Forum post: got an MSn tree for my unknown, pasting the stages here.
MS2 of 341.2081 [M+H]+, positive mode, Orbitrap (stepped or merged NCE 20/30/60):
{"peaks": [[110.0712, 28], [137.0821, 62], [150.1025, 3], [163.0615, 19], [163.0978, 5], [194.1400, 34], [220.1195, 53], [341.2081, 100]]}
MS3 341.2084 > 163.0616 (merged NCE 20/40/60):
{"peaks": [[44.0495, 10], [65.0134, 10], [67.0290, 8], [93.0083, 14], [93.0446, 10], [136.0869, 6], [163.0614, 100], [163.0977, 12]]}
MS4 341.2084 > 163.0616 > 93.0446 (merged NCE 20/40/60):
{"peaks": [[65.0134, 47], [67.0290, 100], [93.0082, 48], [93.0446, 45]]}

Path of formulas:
C18H25N6O+ -(C11H18N2)-> C7H7N4O+
formula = C18H24N6O
smiles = CCc1ccccc1NC(=O)Nc1cc(N2CCN(C)CC2)ncn1
